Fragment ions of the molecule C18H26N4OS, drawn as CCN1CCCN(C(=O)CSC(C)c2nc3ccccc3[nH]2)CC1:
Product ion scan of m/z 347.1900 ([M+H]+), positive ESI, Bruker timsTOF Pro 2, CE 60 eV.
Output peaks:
LARGE (>30%): 119.062 [C7H7N2+]	143.061 [C9H7N2+]	145.077 [C9H9N2+]	177.048 [C9H9N2S+]
MEDIUM (5-30%): 92.050 [C6H6N+]
CCS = 178.7
